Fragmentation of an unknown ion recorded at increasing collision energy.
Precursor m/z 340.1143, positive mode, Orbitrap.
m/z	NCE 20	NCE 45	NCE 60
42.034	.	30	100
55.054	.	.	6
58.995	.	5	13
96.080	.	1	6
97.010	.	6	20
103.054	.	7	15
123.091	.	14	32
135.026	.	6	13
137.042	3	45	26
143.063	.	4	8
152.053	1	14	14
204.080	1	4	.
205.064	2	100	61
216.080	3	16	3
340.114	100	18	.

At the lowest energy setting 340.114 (C15H22N3O2S2+) is the base peak; at the highest, 42.034 (C2H4N+) is.
What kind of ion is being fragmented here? [M+H]+. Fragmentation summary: 216.080 C8H14N3O2S+, 152.053 C8H10NS+, 137.042 C8H9S+, 135.026 C8H7S+, 123.091 C7H11N2+, 97.010 C5H5S+, 42.034 C2H4N+. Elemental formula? C15H21N3O2S2. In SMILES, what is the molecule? CC(C)c1nc(S(=O)(=O)N2CCC(c3ccsc3)C2)cn1C.
